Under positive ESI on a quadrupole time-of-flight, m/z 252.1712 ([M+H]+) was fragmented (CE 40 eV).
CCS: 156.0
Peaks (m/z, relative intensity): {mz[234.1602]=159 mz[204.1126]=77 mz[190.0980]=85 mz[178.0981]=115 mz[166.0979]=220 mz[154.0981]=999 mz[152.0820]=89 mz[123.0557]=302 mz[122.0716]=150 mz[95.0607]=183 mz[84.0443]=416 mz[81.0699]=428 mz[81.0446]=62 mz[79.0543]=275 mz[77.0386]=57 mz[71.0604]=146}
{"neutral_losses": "H2O (water) to 234.1602", "formula": "C13H21N3O2", "smiles": "COc1cc(C)nc(N(C)C2CCCCC2O)n1"}
